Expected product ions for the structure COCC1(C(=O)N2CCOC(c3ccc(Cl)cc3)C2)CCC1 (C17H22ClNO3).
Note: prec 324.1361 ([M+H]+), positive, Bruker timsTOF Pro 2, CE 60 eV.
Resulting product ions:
# M/Z	INTENSITY	assignment
67.0551	40.2	C5H7+
95.0492	28.0	C6H7O+
99.0806	26.1	C6H11O+
103.0547	25.1	C8H7+
115.0558	28.0	C9H7+
118.0650	24.3	C8H8N+
125.0157	100.0	C7H6Cl+
130.0661	31.1	C9H8N+
Collision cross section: 175.4
